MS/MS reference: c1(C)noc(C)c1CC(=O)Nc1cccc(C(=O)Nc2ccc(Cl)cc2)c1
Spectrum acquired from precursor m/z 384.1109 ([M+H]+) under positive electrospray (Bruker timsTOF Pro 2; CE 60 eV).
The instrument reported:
mz: [90.034,92.050,110.061,117.058,118.066,146.061,159.092,204.022]
intensity: [0.175,0.197,1.000,0.145,0.256,0.158,0.168,0.245]
Collision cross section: 192.1
